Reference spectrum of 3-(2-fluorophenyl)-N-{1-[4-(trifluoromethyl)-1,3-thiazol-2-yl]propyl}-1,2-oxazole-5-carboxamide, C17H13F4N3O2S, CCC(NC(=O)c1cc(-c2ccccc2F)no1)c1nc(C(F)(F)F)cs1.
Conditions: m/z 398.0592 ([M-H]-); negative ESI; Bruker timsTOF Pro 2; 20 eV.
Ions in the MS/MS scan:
151.9791:30 192.0104:9 233.0368:14 235.0164:100 398.0602:49
